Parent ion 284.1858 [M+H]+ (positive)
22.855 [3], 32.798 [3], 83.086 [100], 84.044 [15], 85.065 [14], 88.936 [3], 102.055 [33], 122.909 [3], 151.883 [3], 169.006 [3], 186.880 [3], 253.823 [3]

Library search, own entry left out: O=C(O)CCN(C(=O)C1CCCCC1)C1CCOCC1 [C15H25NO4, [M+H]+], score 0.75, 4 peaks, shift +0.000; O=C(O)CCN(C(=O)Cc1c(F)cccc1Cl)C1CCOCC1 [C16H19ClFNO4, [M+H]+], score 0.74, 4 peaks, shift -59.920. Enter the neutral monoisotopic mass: 283.1784. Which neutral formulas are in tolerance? C15H25NO4 (+0.6 ppm), C13H27F2NOS (+1.3 ppm), C10H26ClN5O2 (+3.6 ppm), C9H26N5O3P (+4.2 ppm), C13H24F3NO2 (+9.2 ppm); 11 CHNOPSFCl formulas within 10 ppm. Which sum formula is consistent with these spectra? C15H25NO4. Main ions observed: 102.055 C4H8NO2+, 85.065 C5H9O+, 84.044 C4H6NO+, 83.086 C6H11+. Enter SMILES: O=C(O)CCN(C(=O)CC1CCCC1)C1CCOCC1. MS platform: Bruker timsTOF Pro 2. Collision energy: 60 eV. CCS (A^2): 165.8.
